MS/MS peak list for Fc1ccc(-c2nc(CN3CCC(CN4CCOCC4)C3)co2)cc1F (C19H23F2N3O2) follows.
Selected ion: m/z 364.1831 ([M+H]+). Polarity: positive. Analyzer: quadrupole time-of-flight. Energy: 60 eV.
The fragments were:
faint [below 5%]:
99.024
moderate [5-30%]:
100.076 [C5H10NO+]	119.030	147.037	166.047 [C9H6F2N+]
intense [above 30% of base peak]:
139.036
